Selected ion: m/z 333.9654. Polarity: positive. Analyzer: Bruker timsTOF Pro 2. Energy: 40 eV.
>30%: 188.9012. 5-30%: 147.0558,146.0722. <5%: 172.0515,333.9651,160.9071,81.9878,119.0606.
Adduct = [M+H]+
Formula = C13H8BrN3OS
Smiles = O=C(Nc1ccc2nccnc2c1)c1sccc1Br
